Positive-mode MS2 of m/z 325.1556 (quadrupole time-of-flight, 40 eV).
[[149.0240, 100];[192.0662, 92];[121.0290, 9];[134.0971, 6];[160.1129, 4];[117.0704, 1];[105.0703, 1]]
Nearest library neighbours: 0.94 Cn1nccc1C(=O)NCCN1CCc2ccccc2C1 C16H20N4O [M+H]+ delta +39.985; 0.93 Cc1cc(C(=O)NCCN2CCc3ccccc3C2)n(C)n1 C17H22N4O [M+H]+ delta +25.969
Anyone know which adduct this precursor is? [M+H]+
Exact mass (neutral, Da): 324.1474
Give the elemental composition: C19H20N2O3
Write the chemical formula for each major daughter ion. 192.0662 C10H10NO3+, 160.1129 C11H14N+, 149.0240 C8H5O3+, 134.0971 C9H12N+, 121.0290 C7H5O2+
Functional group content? carboxylic acid; amide; tertiary amine; benzene ring
Molecular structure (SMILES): O=C(O)c1ccc(C(=O)NCCN2CCc3ccccc3C2)cc1
